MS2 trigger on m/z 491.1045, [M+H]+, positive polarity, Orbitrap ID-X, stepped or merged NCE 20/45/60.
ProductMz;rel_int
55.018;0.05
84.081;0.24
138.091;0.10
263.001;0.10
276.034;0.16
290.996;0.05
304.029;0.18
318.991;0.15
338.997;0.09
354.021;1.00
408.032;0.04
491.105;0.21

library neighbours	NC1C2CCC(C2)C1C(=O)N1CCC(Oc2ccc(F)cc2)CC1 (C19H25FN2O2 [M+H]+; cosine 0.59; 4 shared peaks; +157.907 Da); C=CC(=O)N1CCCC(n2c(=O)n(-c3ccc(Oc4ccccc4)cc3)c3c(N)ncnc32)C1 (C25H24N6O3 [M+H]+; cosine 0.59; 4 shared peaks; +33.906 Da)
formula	C23H21Cl2FN4O3
diagnostic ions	84.081 = tetrahydropyridinium (piperidine type)
class	Diazanaphthalenes / Benzodiazines
smiles	C=CC(=O)N1CCC(Oc2cc3c(Nc4ccc(Cl)c(Cl)c4F)ncnc3cc2OC)CC1
name	Poziotinib
